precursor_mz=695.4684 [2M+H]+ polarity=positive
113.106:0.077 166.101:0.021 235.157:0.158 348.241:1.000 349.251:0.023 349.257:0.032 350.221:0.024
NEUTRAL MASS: 347.2321
FORMULA: C18H29N5O2
FRAGMENTS: 348.241 C18H30N5O2+; 235.157 C12H19N4O+; 113.106 C6H13N2+
NAME: N-cyclopentyl-2-[4-(1,5-dimethyl-1H-pyrazole-3-carbonyl)piperazin-1-yl]propanamide
SMILES: Cc1cc(C(=O)N2CCN(C(C)C(=O)NC3CCCC3)CC2)nn1C
INSTRUMENT: Bruker timsTOF Pro 2
COLLISION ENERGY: 40 eV
CCS: 270.2
